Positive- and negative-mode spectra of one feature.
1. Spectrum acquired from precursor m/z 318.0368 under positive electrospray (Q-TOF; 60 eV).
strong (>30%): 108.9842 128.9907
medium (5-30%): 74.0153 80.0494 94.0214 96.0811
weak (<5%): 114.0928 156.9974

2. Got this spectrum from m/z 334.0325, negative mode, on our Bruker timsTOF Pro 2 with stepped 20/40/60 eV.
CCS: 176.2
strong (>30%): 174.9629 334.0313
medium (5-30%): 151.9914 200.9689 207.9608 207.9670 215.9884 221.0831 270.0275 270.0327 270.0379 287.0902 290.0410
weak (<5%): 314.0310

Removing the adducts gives 335.0401 from 318.0368 as [M+H-H2O]+; 335.0398 from 334.0325 as [M-H]-.
Formula: C13H15ClFNO4S
Which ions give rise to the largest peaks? from the [M+H-H2O]+ precursor, 128.9907 C6H3ClF+, 108.9842 C6H2Cl+, 96.0811 C6H10N+, 94.0214 C6H3F+, 74.0153 C6H2+
SMILES: O=C(O)CCC1CCCN1S(=O)(=O)c1cccc(Cl)c1F
